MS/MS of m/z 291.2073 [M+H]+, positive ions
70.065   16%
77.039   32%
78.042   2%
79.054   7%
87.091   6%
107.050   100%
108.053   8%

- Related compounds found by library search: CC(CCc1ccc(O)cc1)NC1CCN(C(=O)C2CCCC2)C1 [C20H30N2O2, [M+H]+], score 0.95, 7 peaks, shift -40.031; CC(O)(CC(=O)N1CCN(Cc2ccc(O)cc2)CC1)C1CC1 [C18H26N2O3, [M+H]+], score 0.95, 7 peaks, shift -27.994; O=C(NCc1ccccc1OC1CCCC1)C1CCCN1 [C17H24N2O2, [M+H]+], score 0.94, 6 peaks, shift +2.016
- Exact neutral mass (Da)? 290.1994
- Which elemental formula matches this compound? C17H26N2O2
- Precursor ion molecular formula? C17H27N2O2+
- Give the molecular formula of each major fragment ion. 107.050 C7H7O+, 77.039 C6H5+, 70.065 C4H8N+
- Precursor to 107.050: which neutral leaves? C10H20N2O
- What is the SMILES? CCC(=O)N1CCC(NC(C)CCc2ccc(O)cc2)C1
- Instrument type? Bruker timsTOF Pro 2
- Collision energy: 60 eV
- Collision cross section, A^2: 164.2
